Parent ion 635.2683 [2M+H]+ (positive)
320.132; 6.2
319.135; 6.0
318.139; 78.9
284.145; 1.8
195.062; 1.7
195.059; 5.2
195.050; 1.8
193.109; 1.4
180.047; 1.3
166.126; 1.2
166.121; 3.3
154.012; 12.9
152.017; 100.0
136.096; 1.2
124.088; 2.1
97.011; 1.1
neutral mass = 317.1310
formula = C15H19N5OS
groups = amide, thiazole
smiles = CC(C)c1nnc2n1CCN(C(=O)c1csc(C3CC3)n1)C2
name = 2-cyclopropyl-4-[3-(propan-2-yl)-5H,6H,7H,8H-[1,2,4]triazolo[4,3-a]pyrazine-7-carbonyl]-1,3-thiazole
instrument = Bruker timsTOF Pro 2
collision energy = 60 eV
ccs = 258.5
